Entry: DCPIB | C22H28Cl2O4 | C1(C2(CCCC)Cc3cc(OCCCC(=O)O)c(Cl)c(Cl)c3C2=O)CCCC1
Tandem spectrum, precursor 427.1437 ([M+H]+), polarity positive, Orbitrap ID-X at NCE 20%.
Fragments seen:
69.0697,3 81.0697,4 85.0646,22 87.0439,15 200.9870,11 224.9870,7 253.0184,15 255.0343,4 257.0496,22 267.0341,6 273.0449,46 323.0968,6 341.1074,100 427.1442,13
